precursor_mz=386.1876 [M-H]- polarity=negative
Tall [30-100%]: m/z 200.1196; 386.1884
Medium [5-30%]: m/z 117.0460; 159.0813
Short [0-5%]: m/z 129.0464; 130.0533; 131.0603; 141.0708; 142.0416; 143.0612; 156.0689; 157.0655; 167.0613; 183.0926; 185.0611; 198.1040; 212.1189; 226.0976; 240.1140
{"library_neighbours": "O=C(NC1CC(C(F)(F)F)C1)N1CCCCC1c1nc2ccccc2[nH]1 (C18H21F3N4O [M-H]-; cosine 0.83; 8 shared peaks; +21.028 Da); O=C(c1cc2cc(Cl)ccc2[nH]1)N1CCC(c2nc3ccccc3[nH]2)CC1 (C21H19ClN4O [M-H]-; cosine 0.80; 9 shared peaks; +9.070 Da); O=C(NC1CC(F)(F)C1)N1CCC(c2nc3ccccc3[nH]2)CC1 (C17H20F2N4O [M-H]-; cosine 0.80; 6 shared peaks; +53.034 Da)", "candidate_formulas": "C24H25N3O2 (+0.5 ppm), C16H26F5N3O2 (+0.9 ppm), C14H31F2N5OS2 (+2.8 ppm), C10H30N9O3PS (+4.9 ppm); 72 CHNOPSFCl formulas within 10 ppm", "formula": "C24H25N3O2", "groups": "amide; benzene ring; piperidine; imidazole", "name": "2-[1-({2,3-dihydrospiro[1-benzopyran-4,1'-cyclopropan]-3'-yl}carbonyl)piperidin-2-yl]-1H-1,3-benzodiazole", "smiles": "O=C(C1CC12CCOc1ccccc12)N1CCCCC1c1nc2ccccc2[nH]1", "instrument": "Bruker timsTOF Pro 2", "collision_energy": "stepped 20/40/60 eV", "ccs": "198.4"}
